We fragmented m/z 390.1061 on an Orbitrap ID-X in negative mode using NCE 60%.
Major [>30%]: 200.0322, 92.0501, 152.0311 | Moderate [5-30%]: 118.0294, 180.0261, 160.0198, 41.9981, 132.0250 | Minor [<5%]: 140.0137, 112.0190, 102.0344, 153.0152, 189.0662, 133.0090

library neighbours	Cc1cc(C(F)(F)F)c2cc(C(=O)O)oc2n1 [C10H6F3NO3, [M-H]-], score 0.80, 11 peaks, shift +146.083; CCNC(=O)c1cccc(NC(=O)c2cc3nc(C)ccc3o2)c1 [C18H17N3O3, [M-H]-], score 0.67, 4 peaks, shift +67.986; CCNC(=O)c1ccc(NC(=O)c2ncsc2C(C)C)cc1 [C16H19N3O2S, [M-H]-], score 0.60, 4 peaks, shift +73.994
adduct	[M-H]-
neutral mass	391.1144
formula	C19H16F3N3O3
smiles	C(C)NC(=O)c1ccc(NC(=O)c2cc3c(C(F)(F)F)cc(C)nc3o2)cc1
